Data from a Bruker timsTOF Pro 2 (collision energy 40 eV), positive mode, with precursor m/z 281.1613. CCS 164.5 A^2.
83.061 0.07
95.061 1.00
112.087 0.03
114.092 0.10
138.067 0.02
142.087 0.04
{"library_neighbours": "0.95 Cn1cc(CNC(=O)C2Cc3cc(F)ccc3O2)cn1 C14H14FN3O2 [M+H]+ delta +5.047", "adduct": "[M+H]+", "formula": "C13H20N4O3", "smiles": "O=C(CN1CCCCC(O)C1=O)NCc1cncn1C", "name": "2-(3-hydroxy-2-oxoazepan-1-yl)-N-[(1-methyl-1H-imidazol-5-yl)methyl]acetamide"}
